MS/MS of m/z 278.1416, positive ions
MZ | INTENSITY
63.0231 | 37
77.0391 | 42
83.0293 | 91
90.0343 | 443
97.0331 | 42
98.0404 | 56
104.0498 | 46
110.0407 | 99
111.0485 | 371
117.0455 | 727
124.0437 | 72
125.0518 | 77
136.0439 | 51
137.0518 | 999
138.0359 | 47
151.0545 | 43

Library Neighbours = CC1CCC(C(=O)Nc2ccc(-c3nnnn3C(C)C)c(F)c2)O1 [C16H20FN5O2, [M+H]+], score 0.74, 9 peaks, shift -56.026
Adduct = [M+H]+
Formula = C13H16FN5O
Groups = amide, benzene ring, aryl fluoride
Smiles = c1cc(NC(=O)CC)cc(F)c1-c1nnnn1C(C)C
Name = N-{3-fluoro-4-[1-(propan-2-yl)-1H-1,2,3,4-tetrazol-5-yl]phenyl}propanamide
Instrument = Bruker timsTOF Pro 2
Collision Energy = 60 eV
Ccs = 165.3
